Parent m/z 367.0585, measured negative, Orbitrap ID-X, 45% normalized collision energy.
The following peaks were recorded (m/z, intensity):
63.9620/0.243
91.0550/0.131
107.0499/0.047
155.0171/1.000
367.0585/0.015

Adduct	[M-H]-
Neutral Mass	368.0653
Precursor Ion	C19H15N2O2S2-
Fragments	155.0171 C7H7O2S-; 91.0550 C7H7-; 63.9620 O2S-
Formula	C19H16N2O2S2
Groups	aniline nitrogen, nitrile, sulfonamide, benzene ring, thiophene
Smiles	Cc1ccc(S(=O)(=O)Nc2cc(-c3ccc(C#N)s3)ccc2C)cc1
